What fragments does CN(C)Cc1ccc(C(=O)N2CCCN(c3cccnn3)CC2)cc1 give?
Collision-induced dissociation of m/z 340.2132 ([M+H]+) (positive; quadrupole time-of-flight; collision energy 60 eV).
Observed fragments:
strong (>30%): 77.039 105.034
medium (5-30%): 80.049 91.054 96.056 103.055 108.056 119.048 120.056 122.072 132.056 134.072 134.097 136.087 146.063 147.068 162.091
weak (<5%): 115.055 133.063 148.088
